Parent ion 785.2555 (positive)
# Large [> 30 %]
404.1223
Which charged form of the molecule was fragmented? [2M+Na]+. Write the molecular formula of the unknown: C20H19N3O5. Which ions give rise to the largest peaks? 404.1223 C20H19N3NaO5+. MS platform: Bruker timsTOF Pro 2. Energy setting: 40 eV. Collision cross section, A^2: 259.3.
